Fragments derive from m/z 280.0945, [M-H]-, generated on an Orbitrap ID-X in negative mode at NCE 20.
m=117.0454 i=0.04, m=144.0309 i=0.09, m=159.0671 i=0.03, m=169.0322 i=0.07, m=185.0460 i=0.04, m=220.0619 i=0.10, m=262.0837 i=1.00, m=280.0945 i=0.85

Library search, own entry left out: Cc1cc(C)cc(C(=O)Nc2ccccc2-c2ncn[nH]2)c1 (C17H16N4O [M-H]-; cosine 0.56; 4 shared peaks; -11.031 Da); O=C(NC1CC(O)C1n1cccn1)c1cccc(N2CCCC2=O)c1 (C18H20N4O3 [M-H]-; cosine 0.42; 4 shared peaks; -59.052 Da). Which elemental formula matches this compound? C13H11N7O. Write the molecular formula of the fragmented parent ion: C13H10N7O-. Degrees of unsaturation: 12. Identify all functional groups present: amide, benzene ring. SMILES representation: Nc1nccnc1C(=O)Nc1ccccc1-c1ncn[nH]1.
